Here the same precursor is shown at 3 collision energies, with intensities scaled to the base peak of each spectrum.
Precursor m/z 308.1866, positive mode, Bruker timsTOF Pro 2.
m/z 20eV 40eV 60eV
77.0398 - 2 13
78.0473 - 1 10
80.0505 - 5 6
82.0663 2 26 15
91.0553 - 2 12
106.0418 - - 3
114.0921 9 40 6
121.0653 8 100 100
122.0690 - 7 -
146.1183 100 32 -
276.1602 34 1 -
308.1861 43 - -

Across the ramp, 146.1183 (C7H16NO2+) is the base peak at the low end and 121.0653 (C8H9O+) at the high end.
1. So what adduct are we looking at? [M+H]+
2. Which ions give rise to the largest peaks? 276.1602 C16H22NO3+; 146.1183 C7H16NO2+; 121.0653 C8H9O+; 114.0921 C6H12NO+; 91.0553 C7H7+; 82.0663 C5H8N+; 77.0398 C6H5+
3. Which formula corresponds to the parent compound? C17H25NO4
4. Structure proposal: COCC1CC(OC)CN1C(=O)CCc1ccc(OC)cc1
5. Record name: 1-[(2S,4R)-4-methoxy-2-(methoxymethyl)pyrrolidin-1-yl]-3-(4-methoxyphenyl)propan-1-one
